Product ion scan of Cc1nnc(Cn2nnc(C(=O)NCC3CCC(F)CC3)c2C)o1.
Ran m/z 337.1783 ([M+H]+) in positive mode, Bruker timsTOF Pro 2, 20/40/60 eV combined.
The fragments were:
  95.086(21) <C7H11+>
  109.040(100) <C5H5N2O+>
  140.082(15)
  248.141(48)
  268.146(42)
  289.166(15)
  309.173(15)
  317.173(34) <C15H21N6O2+>
